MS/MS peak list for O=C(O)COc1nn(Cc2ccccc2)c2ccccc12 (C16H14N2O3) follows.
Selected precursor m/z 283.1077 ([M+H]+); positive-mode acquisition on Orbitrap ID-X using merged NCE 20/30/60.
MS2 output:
abundant	91.054 [C7H7+], 283.108 [C16H15N2O3+]
less abundant	237.102 [C15H13N2O+]
low abundance	65.038, 105.070, 224.094 [C14H12N2O+], 255.113 [C15H15N2O2+], 265.097 [C16H13N2O2+]
